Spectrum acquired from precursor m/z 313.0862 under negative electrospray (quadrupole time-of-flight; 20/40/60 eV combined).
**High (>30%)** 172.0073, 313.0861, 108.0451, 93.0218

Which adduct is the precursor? [M-H]-
Elemental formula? C13H18N2O5S
Best-matching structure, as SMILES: COc1cncc(S(=O)(=O)N2CCCC(C)C2C(=O)O)c1
